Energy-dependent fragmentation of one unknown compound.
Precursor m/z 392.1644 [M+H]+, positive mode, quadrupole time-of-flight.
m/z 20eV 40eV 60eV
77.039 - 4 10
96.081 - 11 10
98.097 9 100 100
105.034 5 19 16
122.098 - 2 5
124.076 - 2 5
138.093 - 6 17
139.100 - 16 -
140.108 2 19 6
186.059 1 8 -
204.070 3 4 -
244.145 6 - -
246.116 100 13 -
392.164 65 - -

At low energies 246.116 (C11H20NO3S+) dominates the spectrum; 98.097 (C6H12N+) does so at high energies.
Question: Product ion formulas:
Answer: 246.116 C11H20NO3S+, 140.108 C8H14NO+, 139.100 C8H13NO+, 138.093 C8H12NO+, 105.034 C7H5O+, 98.097 C6H12N+, 96.081 C6H10N+, 77.039 C6H5+
Question: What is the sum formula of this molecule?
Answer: C19H25N3O4S
Question: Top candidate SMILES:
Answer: CC(C)S(=O)(=O)CC(=O)N1CCCCCC1c1noc(-c2ccccc2)n1
